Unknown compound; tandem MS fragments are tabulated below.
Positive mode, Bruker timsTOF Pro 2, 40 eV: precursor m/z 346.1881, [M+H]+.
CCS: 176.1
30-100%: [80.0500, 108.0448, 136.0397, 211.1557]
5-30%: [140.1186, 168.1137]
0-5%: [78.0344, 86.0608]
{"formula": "C17H23N5O3", "rdbe": "9", "smiles": "CC(C)(C)c1n[nH]c(C2CN(C(=O)Cn3ccccc3=O)CCO2)n1"}
